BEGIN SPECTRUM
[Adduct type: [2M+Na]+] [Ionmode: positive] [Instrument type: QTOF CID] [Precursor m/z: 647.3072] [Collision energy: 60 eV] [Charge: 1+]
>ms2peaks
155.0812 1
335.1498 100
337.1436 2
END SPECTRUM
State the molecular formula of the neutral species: C17H20N4O2. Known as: 1-acetyl-N-[1-(1H-pyrazol-1-yl)propan-2-yl]-2,3-dihydro-1H-indole-5-carboxamide. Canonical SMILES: c1ccn(CC(C)NC(=O)c2ccc3c(c2)CCN3C(C)=O)n1.
